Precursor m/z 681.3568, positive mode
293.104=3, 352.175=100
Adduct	[2M+Na]+
Formula	C17H23N5O2
Fragments	352.175 C17H23N5NaO2+
Instrument	Bruker timsTOF Pro 2
Collision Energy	40 eV
Ccs	256.9
